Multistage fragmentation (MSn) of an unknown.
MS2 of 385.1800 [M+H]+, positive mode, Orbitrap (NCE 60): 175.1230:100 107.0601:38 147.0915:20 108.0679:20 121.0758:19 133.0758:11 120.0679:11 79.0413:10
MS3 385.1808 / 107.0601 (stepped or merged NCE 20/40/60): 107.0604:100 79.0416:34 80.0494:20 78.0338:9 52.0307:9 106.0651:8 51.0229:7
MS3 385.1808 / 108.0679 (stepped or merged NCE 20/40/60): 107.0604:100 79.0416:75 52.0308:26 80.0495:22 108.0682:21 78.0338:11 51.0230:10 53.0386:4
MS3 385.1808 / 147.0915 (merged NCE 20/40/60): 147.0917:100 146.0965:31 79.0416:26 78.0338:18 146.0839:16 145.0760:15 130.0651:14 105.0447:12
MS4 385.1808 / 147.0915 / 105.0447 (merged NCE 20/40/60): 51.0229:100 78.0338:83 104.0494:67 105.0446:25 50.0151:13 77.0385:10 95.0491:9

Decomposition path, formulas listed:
C19H25N6OS+, minus C13H18N4OS gives C6H7N2+
C19H25N6OS+, minus C13H17N4OS gives C6H8N2+
C19H25N6OS+, minus C10H14N4OS gives C9H11N2+, minus C3H6 gives C6H5N2+
Suggest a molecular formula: C19H24N6OS. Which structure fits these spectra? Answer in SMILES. CCc1cc(=O)n2nc(N(C)CC3CCN(c4ccncc4)CC3)sc2n1.
